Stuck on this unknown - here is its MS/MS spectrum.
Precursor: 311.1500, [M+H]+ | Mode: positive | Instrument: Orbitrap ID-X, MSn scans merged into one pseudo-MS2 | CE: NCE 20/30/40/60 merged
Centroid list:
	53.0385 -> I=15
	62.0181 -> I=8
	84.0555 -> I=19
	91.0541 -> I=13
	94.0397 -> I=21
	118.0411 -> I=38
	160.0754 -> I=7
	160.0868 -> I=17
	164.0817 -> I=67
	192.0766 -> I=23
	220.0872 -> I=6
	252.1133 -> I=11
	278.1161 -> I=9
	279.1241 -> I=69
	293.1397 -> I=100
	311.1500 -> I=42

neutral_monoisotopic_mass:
310.1430
Composition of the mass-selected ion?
C17H19N4O2+
Main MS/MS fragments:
293.1397 C17H17N4O+; 279.1241 C16H15N4O+; 91.0541 C7H7+
Fragment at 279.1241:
C16H15N4O+
Which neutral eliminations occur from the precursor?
H2O (water) to 293.1397; CH4O (methanol) to 279.1241
Neutral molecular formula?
C17H18N4O2
Equivalents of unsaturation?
11
Which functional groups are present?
amide; methoxy; benzene ring; pyrazole; pyrimidine
Structure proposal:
CCc1cc(C(=O)Nc2cc(C)ccc2OC)nc2ccnn12
Identified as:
7-ETHYL-N-(2-METHOXY-5-METHYLPHENYL)PYRAZOLO[1,5-A]PYRIMIDINE-5-CARBOXAMIDE
